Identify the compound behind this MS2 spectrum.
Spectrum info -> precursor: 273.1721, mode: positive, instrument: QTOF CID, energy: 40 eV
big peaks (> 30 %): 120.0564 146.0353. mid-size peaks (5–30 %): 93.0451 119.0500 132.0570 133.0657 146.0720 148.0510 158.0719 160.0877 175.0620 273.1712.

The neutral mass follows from [M+H]+ as 273.1721 - 1.0073 = 272.1648 Da.
Mass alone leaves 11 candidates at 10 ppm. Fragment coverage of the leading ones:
C14H25ClN2O -2.6 ppm, 11%
C7H22ClFN8 +3.0 ppm, 15%
C15H20N4O +4.1 ppm, 100%
C8H17FN10 +9.8 ppm, 48%
m/z 119.0500 -> C8H7O+ (from C15H20N4O); no match within C8H17FN10.
The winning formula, C15H20N4O, shows a +4.1 ppm deviation and RDBE 8.
Explaining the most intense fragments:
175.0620 C8H7N4O+, loss of C7H14
148.0510 C7H6N3O+, loss of C8H15N
146.0353 C7H4N3O+, loss of C8H17N
120.0564 C6H6N3+, loss of C9H15NO
119.0500 C8H7O+, loss of C7H14N4
Bond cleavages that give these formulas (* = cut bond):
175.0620 *CN(*)C(=O)c1cnc2cccnn12
148.0510 *C(=O)c1cnc2cccnn12
146.0353 *C(=O)c1cnc2cccnn12
120.0564 *c1cnc2cccnn12
Conclusion: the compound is CC(C)CCN(C(=O)c1cnc2cccnn12)C1CC1, formula C15H20N4O.
